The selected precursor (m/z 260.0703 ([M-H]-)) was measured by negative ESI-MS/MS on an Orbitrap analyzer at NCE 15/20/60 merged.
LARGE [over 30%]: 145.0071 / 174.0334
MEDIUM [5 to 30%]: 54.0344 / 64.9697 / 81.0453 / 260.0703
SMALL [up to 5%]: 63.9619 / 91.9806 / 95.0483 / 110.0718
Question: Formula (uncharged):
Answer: C9H15N3O4S
Question: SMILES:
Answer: n1ccc(S(=O)(=O)N(C)C(C)(C)C(=O)O)n1C
